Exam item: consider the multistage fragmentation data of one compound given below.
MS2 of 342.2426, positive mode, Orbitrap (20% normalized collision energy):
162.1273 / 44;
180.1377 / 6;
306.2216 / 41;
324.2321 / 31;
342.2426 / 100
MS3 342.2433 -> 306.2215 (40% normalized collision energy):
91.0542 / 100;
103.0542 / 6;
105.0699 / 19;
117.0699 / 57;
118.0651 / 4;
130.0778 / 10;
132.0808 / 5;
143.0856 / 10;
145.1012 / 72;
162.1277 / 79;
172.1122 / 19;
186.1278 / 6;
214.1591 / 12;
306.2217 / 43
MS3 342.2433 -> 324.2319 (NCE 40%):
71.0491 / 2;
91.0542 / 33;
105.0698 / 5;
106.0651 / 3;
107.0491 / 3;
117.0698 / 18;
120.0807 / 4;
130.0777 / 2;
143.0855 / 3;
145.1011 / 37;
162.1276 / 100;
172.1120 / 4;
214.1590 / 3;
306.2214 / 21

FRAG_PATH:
C22H32NO2+ -(H4O2)-> C22H28N+
C22H32NO2+ -(H2O)-> C22H30NO+
Q: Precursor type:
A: [M+H]+
Q: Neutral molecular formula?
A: C22H31NO2
Q: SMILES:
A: N(C(CCC)C(O)c1ccccc1)C(CCC)C(O)c1ccccc1
